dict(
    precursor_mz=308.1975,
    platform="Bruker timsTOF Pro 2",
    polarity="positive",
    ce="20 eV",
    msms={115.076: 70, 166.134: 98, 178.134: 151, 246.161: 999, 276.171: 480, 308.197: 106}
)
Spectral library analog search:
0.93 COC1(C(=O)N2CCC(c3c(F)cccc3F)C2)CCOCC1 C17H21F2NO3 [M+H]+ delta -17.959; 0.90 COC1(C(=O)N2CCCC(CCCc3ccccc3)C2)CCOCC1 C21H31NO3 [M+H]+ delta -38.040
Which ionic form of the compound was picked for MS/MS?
[M+H]+
Empirical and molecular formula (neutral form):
C16H25N3O3
Best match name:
4-{[1-(4-methoxyoxane-4-carbonyl)pyrrolidin-3-yl]methyl}-1-methyl-1H-pyrazole
In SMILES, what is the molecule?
C1CC(Cc2cnn(C)c2)CN1C(=O)C1(OC)CCOCC1
